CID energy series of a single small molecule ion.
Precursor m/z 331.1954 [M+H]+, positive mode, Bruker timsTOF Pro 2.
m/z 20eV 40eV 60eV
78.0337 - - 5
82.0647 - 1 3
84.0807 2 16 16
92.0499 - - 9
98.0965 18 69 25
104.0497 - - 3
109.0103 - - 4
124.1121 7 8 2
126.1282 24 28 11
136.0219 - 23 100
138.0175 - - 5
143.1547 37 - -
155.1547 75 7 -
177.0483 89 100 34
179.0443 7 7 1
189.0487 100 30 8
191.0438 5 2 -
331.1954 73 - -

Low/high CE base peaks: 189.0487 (C10H9N2S+) / 136.0219 (C7H6NS+).
1. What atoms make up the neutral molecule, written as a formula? C18H26N4S
2. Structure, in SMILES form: CC(C)N1CCC(NCCc2nc(-c3ccccn3)cs2)CC1
